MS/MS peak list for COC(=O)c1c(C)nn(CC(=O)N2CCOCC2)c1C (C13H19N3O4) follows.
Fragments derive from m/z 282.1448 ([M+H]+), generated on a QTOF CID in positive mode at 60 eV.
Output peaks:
135.056	100
96.045	72
80.050	61
138.055	48
100.076	47
167.082	46
72.045	36
108.045	35
Collision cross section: 166.0
